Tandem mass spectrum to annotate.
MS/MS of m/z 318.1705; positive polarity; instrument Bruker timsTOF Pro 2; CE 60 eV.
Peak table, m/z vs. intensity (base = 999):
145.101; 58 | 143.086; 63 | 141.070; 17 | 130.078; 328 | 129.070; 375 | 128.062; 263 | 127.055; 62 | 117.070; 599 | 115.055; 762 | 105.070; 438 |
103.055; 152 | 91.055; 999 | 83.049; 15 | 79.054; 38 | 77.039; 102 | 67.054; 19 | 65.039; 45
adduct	[M+H]+
neutral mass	317.1627
precursor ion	C18H24NO4+
diagnostic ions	77.039 = phenyl
formula	C18H23NO4
rdbe	8
smiles	CC1(c2ccccc2)CC(NC(=O)C2=CC(O)C(O)C(O)C2)C1
